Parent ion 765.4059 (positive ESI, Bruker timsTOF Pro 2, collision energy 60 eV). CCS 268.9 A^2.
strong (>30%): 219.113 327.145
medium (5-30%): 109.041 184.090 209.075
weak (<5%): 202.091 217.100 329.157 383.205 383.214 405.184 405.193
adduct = [2M+H]+
formula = C21H26N4O3
fragments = 327.145 C17H19N4O3+; 219.113 C12H15N2O2+; 109.041 C5H5N2O+
rdbe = 11
smiles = Cc1cc(C(=O)N2CCc3c(cccc3N3CCOC3=O)C2)nn1C(C)(C)C
